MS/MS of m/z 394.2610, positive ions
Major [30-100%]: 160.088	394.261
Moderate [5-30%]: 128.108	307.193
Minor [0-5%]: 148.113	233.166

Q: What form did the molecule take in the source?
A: [M+H]+
Q: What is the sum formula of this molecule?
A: C23H31N5O
Q: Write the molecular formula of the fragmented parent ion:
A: C23H32N5O+
Q: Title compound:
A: benzyl({1,3-dimethyl-1H-pyrazolo[3,4-b]pyridin-5-yl}methyl)[1-(morpholin-4-yl)propan-2-yl]amine
Q: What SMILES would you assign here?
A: Cc1nn(C)c2ncc(CN(Cc3ccccc3)C(C)CN3CCOCC3)cc12
Q: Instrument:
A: Bruker timsTOF Pro 2
Q: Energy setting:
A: 20 eV
Q: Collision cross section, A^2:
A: 192.9
